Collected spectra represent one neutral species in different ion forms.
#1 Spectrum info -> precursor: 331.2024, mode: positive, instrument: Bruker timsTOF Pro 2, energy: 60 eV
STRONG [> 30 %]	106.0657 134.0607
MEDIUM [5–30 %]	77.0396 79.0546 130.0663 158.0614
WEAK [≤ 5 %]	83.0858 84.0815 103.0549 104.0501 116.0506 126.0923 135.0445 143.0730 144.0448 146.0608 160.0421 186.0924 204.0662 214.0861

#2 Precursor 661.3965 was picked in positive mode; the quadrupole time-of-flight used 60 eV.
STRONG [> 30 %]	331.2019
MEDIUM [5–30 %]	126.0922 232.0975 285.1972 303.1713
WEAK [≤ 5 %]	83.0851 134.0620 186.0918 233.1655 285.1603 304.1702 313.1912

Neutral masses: 330.1951 from 331.2024 as [M+H]+; 330.1946 from 661.3965 as [2M+H]+.
1. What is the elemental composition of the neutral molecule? C19H26N2O3
2. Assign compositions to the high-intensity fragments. from the [M+H]+ precursor, 158.0614 C10H8NO+; 134.0607 C8H8NO+; 106.0657 C7H8N+; 79.0546 C6H7+; 77.0396 C6H5+
3. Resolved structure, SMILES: Cc1cc(C(=O)N2CCC(C)CC2)ccc1NC(=O)C1(O)CCC1
4. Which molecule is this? 1-hydroxy-N-[2-methyl-4-(4-methylpiperidine-1-carbonyl)phenyl]cyclobutane-1-carboxamide
